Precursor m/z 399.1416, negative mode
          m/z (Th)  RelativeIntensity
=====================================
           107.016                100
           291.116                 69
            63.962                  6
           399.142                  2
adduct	[M-H]-
candidate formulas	C18H28N2O4S2 (-0.4 ppm), C16H28ClF2N2O3P (-1.3 ppm), C12H24F4N2O8 (+5.0 ppm); 74 CHNOPSFCl formulas within 5 ppm
formula	C18H28N2O4S2
fragments	291.116 C15H19N2O2S-, 63.962 O2S-
groups	aniline nitrogen, sulfonamide, benzene ring
smiles	CCCS(=O)(=O)N1CCCc2cc(NS(=O)(=O)C3CCCCC3)ccc21
instrument	Orbitrap ID-X
collision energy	15% (normalized)
